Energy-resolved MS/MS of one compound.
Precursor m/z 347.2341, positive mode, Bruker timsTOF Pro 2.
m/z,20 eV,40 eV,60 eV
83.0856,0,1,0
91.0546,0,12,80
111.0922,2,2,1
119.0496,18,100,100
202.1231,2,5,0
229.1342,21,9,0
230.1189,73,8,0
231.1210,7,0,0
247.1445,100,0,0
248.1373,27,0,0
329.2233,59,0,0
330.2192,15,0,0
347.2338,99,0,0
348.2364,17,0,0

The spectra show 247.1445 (C14H19N2O2+) as the strongest signal at low energy, with 119.0496 (C8H7O+) taking its place at high energy.
ADDUCT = [M+H]+
FRAGMENTS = 329.2233 C20H29N2O2+, 247.1445 C14H19N2O2+, 230.1189 C14H16NO2+, 229.1342 C14H17N2O+, 119.0496 C8H7O+, 91.0546 C7H7+
FORMULA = C20H30N2O3
NAME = N-(1-hydroxy-3-methylpentan-3-yl)-1-(4-methylbenzoyl)piperidine-3-carboxamide
SMILES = CCC(C)(CCO)NC(=O)C1CCCN(C(=O)c2ccc(C)cc2)C1
